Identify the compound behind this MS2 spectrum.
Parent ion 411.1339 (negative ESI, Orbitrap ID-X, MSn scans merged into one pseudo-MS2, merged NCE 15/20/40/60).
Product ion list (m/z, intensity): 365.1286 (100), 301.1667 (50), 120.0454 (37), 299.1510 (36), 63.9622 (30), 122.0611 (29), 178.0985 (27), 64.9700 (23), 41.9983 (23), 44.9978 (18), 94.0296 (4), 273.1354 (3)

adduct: [M+HCOO]-
neutral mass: 366.1362
precursor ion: C17H23N4O6S-
fragments: 365.1286 C16H21N4O4S-; 301.1667 C16H21N4O2-; 299.1510 C16H19N4O2-; 178.0985 C9H12N3O-; 122.0611 C7H8NO-; 120.0454 C7H6NO-; 64.9700 HO2S-; 63.9622 O2S-
neutral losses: CH2O2 (formic acid from the adduct) to 365.1286
diagnostic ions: 41.9983 = cyanate
formula: C16H22N4O4S
rdbe: 8
groups: amide, sulfone, pyridine
smiles: CC(C)Nc1ccc(C(=O)N2CC3(C2)C(C(N)=O)CCS3(=O)=O)cn1
